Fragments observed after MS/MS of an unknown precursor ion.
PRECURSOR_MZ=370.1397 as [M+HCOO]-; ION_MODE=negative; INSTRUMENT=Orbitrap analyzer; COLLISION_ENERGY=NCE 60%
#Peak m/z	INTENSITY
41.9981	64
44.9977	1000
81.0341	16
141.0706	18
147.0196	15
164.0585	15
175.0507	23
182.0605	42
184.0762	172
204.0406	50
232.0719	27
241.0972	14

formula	C18H19N3O3
smiles	CNC(=O)c1cc(C(=O)NC2CC2)cn(Cc2ccccc2)c1=O
